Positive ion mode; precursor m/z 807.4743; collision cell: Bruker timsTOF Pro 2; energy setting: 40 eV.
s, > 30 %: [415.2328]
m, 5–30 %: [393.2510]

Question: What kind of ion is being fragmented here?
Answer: [2M+Na]+
Question: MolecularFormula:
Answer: C20H32N4O4
Question: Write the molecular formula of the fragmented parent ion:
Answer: C40H64N8NaO8+
